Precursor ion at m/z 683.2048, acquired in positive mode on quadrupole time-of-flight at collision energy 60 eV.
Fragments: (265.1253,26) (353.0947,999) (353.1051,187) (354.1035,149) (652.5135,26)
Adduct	[2M+Na]+
Formula	C14H22N2O3S2
